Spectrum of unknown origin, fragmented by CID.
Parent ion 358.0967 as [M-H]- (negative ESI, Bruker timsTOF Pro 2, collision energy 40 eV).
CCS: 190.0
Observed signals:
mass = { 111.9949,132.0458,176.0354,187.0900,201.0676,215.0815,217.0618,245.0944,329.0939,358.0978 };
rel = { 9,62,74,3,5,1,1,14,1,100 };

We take [M-H]-, so the intact neutral weighs 358.0967 + 1.0073 = 359.1040 Da.
Filtering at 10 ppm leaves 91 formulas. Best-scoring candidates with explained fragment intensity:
C13H15F2N5O5 -0.4 ppm, 100%
C18H18ClN3O3 +0.9 ppm, 100%
C17H18N3O4P +1.3 ppm, 100%
Both C18H18ClN3O3 and C13H15F2N5O5 annotate the same product ions, yet the formula is C18H18ClN3O3 (+0.9 ppm, RDBE 11).
Product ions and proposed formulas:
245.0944 C13H13N2O3-, loss of C5H4ClN
201.0676 C11H9N2O2-, loss of C7H8ClNO
132.0458 C8H6NO-, loss of C10H11ClN2O2
111.9949 C5H3ClN-, loss of C13H14N2O3
Substructures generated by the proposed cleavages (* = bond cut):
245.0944 *C(=O)Nc1ccc(C)c(C(=O)N2CCOCC2)c1
201.0676 *Nc1ccc(*)c(C(=O)N2CCOCC2)c1
111.9949 *c1ccc(Cl)cn1
Confirmed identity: 5-chloro-N-[4-methyl-3-(morpholine-4-carbonyl)phenyl]pyridine-2-carboxamide, C18H18ClN3O3, O=C(Nc1ccc(C)c(C(=O)N2CCOCC2)c1)c1ccc(Cl)cn1
